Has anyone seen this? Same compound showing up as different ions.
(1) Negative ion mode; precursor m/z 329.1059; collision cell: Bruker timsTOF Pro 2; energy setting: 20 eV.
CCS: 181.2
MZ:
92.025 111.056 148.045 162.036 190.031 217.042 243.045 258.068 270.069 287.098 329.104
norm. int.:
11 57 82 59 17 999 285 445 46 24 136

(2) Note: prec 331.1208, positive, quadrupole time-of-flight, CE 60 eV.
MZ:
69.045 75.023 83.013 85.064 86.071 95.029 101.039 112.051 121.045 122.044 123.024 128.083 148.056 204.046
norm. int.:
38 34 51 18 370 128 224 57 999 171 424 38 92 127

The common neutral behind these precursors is 330.1132 from 329.1059 as [M-H]-; 330.1135 from 331.1208 as [M+H]+.
- Which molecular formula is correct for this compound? C16H15FN4O3
- Determine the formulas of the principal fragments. from the [M-H]- precursor, 270.069 C14H9FN3O2-; 258.068 C13H9FN3O2-; 162.036 C9H5FNO-; 111.056 C5H7N2O-
- Connectivity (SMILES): CC(=O)NCCc1noc(Cc2coc(-c3ccc(F)cc3)n2)n1
- Compound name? N-[2-(5-{[2-(4-fluorophenyl)-1,3-oxazol-4-yl]methyl}-1,2,4-oxadiazol-3-yl)ethyl]acetamide
